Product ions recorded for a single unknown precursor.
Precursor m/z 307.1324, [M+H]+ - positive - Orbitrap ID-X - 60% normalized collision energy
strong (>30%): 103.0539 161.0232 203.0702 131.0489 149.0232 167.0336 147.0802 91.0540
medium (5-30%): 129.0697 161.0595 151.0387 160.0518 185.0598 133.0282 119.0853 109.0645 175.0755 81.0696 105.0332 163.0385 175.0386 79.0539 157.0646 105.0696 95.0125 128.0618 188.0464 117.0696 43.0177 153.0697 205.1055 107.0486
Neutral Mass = 306.1256
Precursor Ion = C20H19O3+
Fragments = 203.0702 C12H11O3+; 161.0595 C10H9O2+; 161.0232 C9H5O3+; 147.0802 C10H11O+; 131.0489 C9H7O+; 129.0697 C10H9+; 103.0539 C8H7+; 91.0540 C7H7+
Diagnostic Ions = 91.0540 = benzyl/tropylium
Formula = C20H18O3
Rdbe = 12
Class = Chalcones and dihydrochalcones
Np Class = Shikimates and Phenylpropanoids > Flavonoids > Chalcones
Groups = ketone; phenol; benzene ring
Name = lonchocarpin
Smiles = C1=Cc2c(ccc(C(=O)C=Cc3ccccc3)c2O)OC1(C)C
